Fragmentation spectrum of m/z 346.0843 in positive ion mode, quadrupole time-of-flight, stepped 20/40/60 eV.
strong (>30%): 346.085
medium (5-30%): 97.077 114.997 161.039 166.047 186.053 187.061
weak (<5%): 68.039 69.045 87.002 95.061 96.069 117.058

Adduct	[M+H]+
Formula	C14H14F3N3O2S
Smiles	CCn1cncc1S(=O)(=O)N1CCc2c1cccc2C(F)(F)F
